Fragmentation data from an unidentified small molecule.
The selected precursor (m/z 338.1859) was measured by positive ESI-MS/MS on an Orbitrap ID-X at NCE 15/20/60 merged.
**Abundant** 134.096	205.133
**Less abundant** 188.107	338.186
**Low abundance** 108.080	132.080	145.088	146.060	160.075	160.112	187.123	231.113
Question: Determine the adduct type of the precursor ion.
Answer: [M+H]+
Question: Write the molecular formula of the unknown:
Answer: C20H23N3O2
Question: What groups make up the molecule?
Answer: lactam, urea, benzene ring
Question: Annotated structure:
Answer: Cc1ccc(N2CCC(NC(=O)Nc3ccccc3C)C2=O)cc1C
Question: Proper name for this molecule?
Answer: 3-[1-(3,4-DIMETHYLPHENYL)-2-OXOPYRROLIDIN-3-YL]-1-(2-METHYLPHENYL)UREA
